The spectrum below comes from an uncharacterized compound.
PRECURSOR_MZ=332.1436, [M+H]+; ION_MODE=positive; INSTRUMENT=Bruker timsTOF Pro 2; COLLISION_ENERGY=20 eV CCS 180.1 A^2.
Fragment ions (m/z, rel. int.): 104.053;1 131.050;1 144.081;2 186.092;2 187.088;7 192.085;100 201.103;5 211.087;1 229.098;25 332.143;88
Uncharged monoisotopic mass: 331.1354
Proposed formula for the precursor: C17H22N3O2S+
Which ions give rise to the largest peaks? 229.098 C13H13N2O2+, 201.103 C12H13N2O+, 192.085 C11H14NS+, 187.088 C11H11N2O+
Peak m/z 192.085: C11H14NS+
Mass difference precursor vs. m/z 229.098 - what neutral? C4H9NS
Formula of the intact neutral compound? C17H21N3O2S
Double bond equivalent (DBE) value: 9
Functional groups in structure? amide; tertiary amine; thioether; benzene ring
Library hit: N-[(5-methyl-1,2-oxazol-3-yl)methyl]-2-phenyl-2-(thiomorpholin-4-yl)acetamide
Report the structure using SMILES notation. Cc1cc(CNC(=O)C(c2ccccc2)N2CCSCC2)no1
